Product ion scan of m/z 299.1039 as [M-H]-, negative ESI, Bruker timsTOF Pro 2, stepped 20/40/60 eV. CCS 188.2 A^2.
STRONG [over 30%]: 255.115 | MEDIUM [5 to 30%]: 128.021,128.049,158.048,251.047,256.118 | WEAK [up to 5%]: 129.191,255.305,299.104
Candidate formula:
C16H16N2O4
Functional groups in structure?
carboxylic acid, amide, benzene ring, pyridine, morpholine
Tentative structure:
O=C(O)CC1COCCN1C(=O)c1cncc2ccccc12
